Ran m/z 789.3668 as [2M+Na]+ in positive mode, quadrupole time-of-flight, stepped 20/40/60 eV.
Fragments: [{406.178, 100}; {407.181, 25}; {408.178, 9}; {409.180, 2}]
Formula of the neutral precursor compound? C18H29N3O4S
Which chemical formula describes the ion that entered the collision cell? C36H58N6NaO8S2+
